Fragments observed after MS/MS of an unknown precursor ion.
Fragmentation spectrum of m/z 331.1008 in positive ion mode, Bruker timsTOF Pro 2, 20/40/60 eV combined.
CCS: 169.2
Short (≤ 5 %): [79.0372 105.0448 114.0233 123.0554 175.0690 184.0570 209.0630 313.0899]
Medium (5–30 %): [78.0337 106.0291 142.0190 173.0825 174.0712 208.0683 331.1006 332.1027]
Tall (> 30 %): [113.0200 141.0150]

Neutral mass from [M+H]+: 331.1008 - 1.0073 = 330.0935 Da.
Accurate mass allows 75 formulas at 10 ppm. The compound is C16H12F2N4O2 (+2.1 ppm, 12 rings plus double bonds).
With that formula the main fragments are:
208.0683 C10H8F2N3+, loss of C6H5NO2
173.0825 C9H9N4+, loss of C7H4F2O2
141.0150 C7H3F2O+, loss of C9H10N4O
113.0200 C6H3F2+, loss of C10H10N4O2
78.0337 C5H4N+, loss of C11H9F2N3O2
Hence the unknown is O=C(NCCc1noc(-c2ccccn2)n1)c1cccc(F)c1F, corresponding to C16H12F2N4O2.
Isomers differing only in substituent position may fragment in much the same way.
